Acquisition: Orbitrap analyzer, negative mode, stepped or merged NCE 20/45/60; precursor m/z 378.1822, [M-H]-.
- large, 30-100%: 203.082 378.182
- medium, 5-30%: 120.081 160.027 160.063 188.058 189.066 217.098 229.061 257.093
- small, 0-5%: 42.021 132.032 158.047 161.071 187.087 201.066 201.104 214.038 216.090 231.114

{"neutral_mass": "379.1896", "formula": "C22H25N3O3", "groups": "amide; benzene ring; imidazole", "smiles": "CCc1ccc(NC(=O)Cn2c(C(C)C)nc3cc4c(cc32)OCCO4)cc1"}
